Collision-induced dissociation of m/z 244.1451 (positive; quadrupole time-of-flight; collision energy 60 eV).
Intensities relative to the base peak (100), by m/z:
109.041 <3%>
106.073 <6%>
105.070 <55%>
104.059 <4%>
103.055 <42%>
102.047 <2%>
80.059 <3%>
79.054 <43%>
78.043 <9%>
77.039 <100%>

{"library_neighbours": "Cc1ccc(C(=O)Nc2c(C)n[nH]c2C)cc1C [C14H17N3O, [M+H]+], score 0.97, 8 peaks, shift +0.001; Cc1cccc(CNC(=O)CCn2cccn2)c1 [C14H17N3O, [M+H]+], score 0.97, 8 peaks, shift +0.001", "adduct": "[M+H]+", "neutral_mass": "243.1372", "candidate_formulas": "C11H18FN3O2 (-2.0 ppm), C14H17N3O (+2.7 ppm), C13H22ClNO (-4.8 ppm), C9H17F4N3 (+8.1 ppm); 8 CHNOPSFCl formulas within 10 ppm", "formula": "C14H17N3O", "fragments": "105.070 C8H9+, 103.055 C8H7+, 79.054 C6H7+, 77.039 C6H5+", "smiles": "Cc1cc(C(=O)N(C)Cc2ccccc2C)[nH]n1"}
